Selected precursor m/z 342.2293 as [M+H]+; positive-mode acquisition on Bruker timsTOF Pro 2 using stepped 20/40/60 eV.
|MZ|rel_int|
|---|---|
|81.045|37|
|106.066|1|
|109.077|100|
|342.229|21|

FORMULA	C19H27N5O
SMILES	CCn1cc(CN2CCCN(C(=O)CCc3ccncc3)CC2)cn1
